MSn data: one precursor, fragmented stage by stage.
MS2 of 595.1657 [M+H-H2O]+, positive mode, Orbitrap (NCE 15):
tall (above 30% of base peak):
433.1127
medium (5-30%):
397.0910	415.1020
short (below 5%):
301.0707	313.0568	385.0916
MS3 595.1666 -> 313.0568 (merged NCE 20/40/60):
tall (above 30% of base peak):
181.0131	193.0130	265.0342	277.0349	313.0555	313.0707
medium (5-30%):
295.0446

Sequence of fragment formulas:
C27H31O15+ -(C14H18O6)-> C13H13O9+
{"formula": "C27H32O16", "np_class": "Shikimates and Phenylpropanoids; Flavonoids; Chalcones", "name": "Hydroxysafflor Yellow A", "smiles": "O=C1C(=C(O)C=Cc2ccc(O)cc2)C(O)=C(C2OC(CO)C(O)C(O)C2O)C(=O)C1(O)C1OC(CO)C(O)C(O)C1O"}
